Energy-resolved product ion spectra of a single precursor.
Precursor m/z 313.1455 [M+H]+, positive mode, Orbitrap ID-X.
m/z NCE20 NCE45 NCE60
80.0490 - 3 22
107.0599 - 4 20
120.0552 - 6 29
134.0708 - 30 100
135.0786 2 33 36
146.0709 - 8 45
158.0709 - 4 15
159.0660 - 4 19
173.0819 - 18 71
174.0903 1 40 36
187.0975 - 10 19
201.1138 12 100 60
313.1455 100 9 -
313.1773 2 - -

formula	C17H17FN4O
smiles	Fc1ccc(OCCNc2nccn3nc(C4CC4)cc23)cc1
name	2-cyclopropyl-N-[2-(4-fluorophenoxy)ethyl]pyrazolo[1,5-a]pyrazin-4-amine
